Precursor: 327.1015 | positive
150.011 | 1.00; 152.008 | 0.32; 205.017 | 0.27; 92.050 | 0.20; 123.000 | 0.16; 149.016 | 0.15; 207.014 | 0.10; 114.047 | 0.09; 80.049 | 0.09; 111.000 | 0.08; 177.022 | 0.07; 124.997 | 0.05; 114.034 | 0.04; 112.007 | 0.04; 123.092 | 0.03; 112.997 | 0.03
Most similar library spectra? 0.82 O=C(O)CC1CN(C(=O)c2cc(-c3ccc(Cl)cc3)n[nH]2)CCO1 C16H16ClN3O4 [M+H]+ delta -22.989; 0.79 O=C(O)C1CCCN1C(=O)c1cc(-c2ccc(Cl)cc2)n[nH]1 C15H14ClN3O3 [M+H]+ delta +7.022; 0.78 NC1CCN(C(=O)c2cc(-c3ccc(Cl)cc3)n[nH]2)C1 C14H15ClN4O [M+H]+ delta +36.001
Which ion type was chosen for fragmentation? [M+H]+
Candidate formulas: C22H14O3 (-0.2 ppm), C14H15F5O3 (+0.3 ppm), C17H15ClN4O (+2.4 ppm), C9H19ClF4N4S (-3.9 ppm), C10H19F5N2S2 (+9.9 ppm); 76 CHNOPSFCl formulas within 10 ppm
MolecularFormula: C17H15ClN4O
Label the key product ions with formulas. 205.017 C10H6ClN2O+; 92.050 C6H6N+; 80.049 C5H6N+
What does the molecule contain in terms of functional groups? amide, benzene ring, pyridine, pyrazole, aryl chloride
Structure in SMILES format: CN(Cc1ccccn1)C(=O)c1cc(-c2ccc(Cl)cc2)n[nH]1
Instrument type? Bruker timsTOF Pro 2
Energy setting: 60 eV
Collision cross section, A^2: 180.9
